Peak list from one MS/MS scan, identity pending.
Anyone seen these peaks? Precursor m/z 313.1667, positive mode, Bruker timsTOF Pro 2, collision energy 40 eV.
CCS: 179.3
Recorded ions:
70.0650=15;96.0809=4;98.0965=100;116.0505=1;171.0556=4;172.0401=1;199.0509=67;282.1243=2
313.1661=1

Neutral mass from [M+H]+: 313.1667 - 1.0073 = 312.1594 Da.
31 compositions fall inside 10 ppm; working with C17H20N4O2 (+2.6 ppm; RDBE 10).
So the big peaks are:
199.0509 C11H7N2O2+, loss of C6H14N2
171.0556 C10H7N2O+, loss of C7H14N2O
98.0965 C6H12N+, loss of C11H9N3O2
96.0809 C6H10N+, loss of C11H11N3O2
70.0650 C4H8N+, loss of C13H13N3O2
Annotated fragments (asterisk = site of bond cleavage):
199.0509 *C(=O)c1cccnc1Oc1cccnc1
171.0556 *c1cccnc1Oc1cccnc1
98.0965 *C1CCCN(C)C1
96.0809 *C1CCCN(C)C1
What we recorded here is N-(1-methylpiperidin-3-yl)-2-(pyridin-3-yloxy)pyridine-3-carboxamide, with formula C17H20N4O2 and SMILES CN1CCCC(NC(=O)c2cccnc2Oc2cccnc2)C1.
